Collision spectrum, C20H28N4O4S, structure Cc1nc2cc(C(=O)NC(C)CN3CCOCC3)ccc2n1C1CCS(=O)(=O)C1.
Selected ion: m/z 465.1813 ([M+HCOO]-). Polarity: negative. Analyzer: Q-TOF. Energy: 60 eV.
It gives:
**big peaks** 200.0805	301.1678 [C16H21N4O2-]	301.1742
**mid-size peaks** 130.0534 [C8H6N2-]	131.0589	131.0623 [C8H7N2-]	131.0645
Ion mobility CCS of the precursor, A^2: 222.3
